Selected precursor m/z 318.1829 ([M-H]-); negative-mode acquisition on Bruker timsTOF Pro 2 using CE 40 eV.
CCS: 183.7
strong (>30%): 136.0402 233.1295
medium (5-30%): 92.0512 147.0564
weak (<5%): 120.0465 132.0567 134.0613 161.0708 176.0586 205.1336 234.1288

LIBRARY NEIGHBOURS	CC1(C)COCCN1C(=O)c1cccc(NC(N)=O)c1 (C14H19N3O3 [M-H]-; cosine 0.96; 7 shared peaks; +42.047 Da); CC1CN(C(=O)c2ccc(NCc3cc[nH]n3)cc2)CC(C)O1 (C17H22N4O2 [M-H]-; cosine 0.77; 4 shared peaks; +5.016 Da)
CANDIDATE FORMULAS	C10H25N9OS (-0.3 ppm), C17H25N3O3 (+1.8 ppm), C12H26ClN7O (+4.5 ppm), C17H25F4N (-6.7 ppm), C15H24F3N3O (+9.5 ppm); 16 CHNOPSFCl formulas within 10 ppm
FORMULA	C17H25N3O3
SMILES	CC(C)NC(=O)Nc1cccc(C(=O)N2CCOCC2(C)C)c1
